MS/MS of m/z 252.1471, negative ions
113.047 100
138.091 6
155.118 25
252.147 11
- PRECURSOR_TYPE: [M-H]-
- What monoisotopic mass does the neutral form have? 253.1539
- Molecular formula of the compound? C11H19N5O2
- Main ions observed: 155.118 C8H15N2O-, 138.091 C8H12NO-, 113.047 C3H5N4O-
- Any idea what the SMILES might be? CC1(N)CCCCC1C(=O)NCc1n[nH]c(=O)[nH]1
- MS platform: Bruker timsTOF Pro 2
- CE: 40 eV
- Collision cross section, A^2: 167.3
